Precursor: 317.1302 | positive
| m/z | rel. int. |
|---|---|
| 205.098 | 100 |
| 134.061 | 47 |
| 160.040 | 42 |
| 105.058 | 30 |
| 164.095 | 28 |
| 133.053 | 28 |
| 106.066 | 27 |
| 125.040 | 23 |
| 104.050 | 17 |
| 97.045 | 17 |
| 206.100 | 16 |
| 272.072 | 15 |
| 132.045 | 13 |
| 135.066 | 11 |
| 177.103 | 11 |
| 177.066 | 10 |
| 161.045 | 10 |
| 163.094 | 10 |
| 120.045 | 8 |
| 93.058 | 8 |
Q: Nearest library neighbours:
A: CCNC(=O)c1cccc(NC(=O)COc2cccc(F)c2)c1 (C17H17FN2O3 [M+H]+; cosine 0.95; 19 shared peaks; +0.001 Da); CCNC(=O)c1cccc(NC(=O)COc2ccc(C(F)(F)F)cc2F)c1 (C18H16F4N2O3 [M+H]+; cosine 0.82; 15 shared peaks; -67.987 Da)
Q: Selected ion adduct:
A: [M+H]+
Q: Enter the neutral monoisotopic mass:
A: 316.1223
Q: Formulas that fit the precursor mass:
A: C12H20F4N2OS (-1.0 ppm), C17H17FN2O3 (+1.9 ppm), C16H22ClFO3 (-3.9 ppm), C13H26Cl2O4 (+6.7 ppm), C17H20ClF3 (+7.5 ppm); 52 CHNOPSFCl formulas within 10 ppm
Q: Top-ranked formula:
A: C17H17FN2O3
Q: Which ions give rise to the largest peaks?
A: 205.098 C11H13N2O2+; 160.040 C9H6NO2+; 105.058 C7H7N+
Q: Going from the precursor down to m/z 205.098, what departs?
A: C6H5FO
Q: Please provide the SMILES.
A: CCNC(=O)c1cccc(NC(=O)COc2ccccc2F)c1
Q: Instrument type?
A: Bruker timsTOF Pro 2
Q: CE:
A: 40 eV
Q: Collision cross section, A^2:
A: 179.9
